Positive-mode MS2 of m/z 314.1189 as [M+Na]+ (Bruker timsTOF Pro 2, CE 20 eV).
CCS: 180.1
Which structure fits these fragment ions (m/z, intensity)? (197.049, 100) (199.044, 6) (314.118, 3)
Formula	C16H21NO2S
Fragments	197.049 C7H12NNaO2S+
Rdbe	7
Groups	amide, benzene ring
Smiles	c1ccc(C=CCS(=O)CC(=O)NC2CCCC2)cc1
